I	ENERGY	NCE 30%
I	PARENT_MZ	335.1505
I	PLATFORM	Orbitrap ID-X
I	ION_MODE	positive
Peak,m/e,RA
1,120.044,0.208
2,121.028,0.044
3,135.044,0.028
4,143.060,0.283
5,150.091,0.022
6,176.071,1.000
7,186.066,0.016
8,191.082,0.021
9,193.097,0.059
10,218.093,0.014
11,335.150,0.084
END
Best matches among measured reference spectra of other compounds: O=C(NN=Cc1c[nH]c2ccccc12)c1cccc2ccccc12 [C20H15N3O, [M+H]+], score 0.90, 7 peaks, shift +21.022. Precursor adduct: [M+H]+. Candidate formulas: C19H18N4O2 (+0.7 ppm), C13H25F3O4S (+2.0 ppm), C16H19FN4O3 (-2.7 ppm), C18H23ClN2O2 (-4.7 ppm); 29 CHNOPSFCl formulas within 5 ppm. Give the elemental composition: C19H18N4O2. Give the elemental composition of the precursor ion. C19H19N4O2+. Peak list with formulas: 193.097 C10H13N2O2+, 176.071 C10H10NO2+, 143.060 C9H7N2+, 120.044 C7H6NO+. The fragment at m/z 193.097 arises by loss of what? C9H6N2. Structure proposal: O=C(NN=Cc1c[nH]c2ccccc12)c1ccc(NC(=O)CC)cc1.
